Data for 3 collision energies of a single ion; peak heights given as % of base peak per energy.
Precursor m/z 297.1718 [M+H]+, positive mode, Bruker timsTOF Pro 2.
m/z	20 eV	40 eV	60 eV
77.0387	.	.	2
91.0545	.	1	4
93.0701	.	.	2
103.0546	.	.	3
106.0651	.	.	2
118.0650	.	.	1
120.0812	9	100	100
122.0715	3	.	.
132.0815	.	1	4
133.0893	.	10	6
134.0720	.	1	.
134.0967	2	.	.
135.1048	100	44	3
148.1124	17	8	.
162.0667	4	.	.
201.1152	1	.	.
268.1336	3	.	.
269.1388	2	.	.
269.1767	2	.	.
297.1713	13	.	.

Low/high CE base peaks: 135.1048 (C9H13N+) / 120.0812 (C8H10N+).
1. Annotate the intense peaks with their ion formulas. 148.1124 C10H14N+; 135.1048 C9H13N+; 133.0893 C9H11N+; 120.0812 C8H10N+
2. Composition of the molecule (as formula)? C17H20N4O
3. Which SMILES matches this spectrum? CCc1cccc(C)c1NCc1cc(-c2cnn(C)c2)no1
